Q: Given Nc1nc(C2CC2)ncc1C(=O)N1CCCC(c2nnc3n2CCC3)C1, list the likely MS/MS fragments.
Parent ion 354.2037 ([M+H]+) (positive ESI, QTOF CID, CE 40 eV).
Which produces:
- high [>30%]: 193.146, 162.067
- mid [5-30%]: 354.204, 219.125, 176.119, 164.119, 136.087, 134.072
- low [<5%]: 124.088
